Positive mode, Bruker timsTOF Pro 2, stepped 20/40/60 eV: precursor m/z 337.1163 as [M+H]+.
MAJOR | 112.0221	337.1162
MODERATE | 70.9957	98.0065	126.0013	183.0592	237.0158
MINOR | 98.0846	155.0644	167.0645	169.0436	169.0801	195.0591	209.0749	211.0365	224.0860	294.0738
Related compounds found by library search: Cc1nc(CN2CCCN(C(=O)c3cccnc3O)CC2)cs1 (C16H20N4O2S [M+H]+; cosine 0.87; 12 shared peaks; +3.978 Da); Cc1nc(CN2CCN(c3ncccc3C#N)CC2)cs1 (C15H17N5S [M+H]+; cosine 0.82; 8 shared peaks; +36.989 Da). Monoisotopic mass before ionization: 336.1079. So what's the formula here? C15H20N4OS2. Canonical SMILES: Cc1nc(CN2CCCN(C(=O)c3cnc(C)s3)CC2)cs1.
